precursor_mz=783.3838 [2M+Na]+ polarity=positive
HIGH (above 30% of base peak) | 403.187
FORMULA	C20H24N6O2
INSTRUMENT	Bruker timsTOF Pro 2
COLLISION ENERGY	20 eV
CCS	268.9
